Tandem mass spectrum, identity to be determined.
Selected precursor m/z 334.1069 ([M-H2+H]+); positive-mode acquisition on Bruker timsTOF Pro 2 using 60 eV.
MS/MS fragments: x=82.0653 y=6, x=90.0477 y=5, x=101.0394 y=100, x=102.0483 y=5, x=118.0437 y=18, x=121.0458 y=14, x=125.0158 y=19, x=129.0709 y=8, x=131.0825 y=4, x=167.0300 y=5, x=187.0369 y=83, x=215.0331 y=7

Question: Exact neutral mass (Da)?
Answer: 335.1145
Question: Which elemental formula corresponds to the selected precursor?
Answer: C15H16F4NO3+
Question: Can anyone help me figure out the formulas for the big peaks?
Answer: 187.0369 C9H6F3O+, 129.0709 C7H10FO+, 102.0483 C5H7FO+, 101.0394 C5H6FO+, 82.0653 C5H8N+
Question: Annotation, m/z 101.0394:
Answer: C5H6FO+
Question: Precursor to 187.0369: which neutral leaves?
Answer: C6H10FNO2
Question: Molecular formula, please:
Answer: C15H17F4NO3
Question: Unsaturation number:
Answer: 6
Question: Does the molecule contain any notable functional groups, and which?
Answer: amide; alcohol; benzene ring; pyrrolidine; trifluoromethyl
Question: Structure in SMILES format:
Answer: O=C(CCc1ccc(OC(F)(F)F)cc1)N1CC(F)CC1CO
Question: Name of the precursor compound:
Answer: 1-[(2S,4S)-4-fluoro-2-(hydroxymethyl)pyrrolidin-1-yl]-3-[4-(trifluoromethoxy)phenyl]propan-1-one
